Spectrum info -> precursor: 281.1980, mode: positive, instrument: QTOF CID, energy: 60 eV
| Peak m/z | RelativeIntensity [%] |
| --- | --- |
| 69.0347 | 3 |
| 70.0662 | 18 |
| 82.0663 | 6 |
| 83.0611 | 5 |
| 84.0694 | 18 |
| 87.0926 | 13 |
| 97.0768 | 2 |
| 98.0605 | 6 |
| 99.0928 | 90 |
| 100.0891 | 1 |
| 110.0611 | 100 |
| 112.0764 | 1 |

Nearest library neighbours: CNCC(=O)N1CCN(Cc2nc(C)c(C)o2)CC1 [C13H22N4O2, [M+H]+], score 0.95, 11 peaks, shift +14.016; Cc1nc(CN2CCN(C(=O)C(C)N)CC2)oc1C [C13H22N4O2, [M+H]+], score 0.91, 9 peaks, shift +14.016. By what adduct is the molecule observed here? [M+H]+. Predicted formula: C14H24N4O2. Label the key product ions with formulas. 110.0611 C6H8NO+; 99.0928 C5H11N2+; 87.0926 C4H11N2+; 84.0694 C4H8N2+; 70.0662 C4H8N+. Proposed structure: Cc1nc(CN2CCN(C(=O)C(C)(C)N)CC2)oc1C.
